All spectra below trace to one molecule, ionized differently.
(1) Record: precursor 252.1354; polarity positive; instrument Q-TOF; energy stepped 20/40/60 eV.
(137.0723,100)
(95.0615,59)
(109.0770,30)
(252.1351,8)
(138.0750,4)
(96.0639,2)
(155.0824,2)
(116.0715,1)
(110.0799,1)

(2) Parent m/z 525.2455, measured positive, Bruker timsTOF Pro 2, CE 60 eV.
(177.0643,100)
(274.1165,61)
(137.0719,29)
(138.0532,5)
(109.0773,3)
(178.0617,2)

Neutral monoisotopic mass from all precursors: 251.1281 from 252.1354 as [M+H]+, 251.1281 from 525.2455 as [2M+Na]+.
FORMULA: C12H17N3O3
FRAGMENTS: from the [M+H]+ precursor, 137.0723 C7H9N2O+, 109.0770 C6H9N2+, 95.0615 C5H7N2+
SMILES: C(=O)(O)C1CCCN1C(=O)CCc1ccn(C)n1
NAME: (2S)-1-[3-(1-methyl-1H-pyrazol-3-yl)propanoyl]pyrrolidine-2-carboxylic acid
